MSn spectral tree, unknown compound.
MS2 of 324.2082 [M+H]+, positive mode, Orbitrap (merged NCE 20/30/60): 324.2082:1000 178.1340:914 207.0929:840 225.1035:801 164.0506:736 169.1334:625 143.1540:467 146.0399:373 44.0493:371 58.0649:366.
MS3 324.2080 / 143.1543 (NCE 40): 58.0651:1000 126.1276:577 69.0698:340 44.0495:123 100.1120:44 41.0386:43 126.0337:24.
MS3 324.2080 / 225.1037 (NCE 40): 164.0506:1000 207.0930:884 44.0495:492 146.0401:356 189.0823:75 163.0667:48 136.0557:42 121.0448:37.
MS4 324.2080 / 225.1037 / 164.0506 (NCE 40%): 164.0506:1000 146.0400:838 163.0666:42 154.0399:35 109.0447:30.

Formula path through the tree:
C17H27FN3O2+, minus C9H8FNO2 gives C8H19N2+
C17H27FN3O2+, minus C6H13N gives C11H14FN2O2+, minus C2H7NO gives C9H7FNO+
- Molecular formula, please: C17H26FN3O2
- Predicted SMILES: C1CCC(N(C)CCNC(=O)NCC(O)c2cccc(F)c2)C1
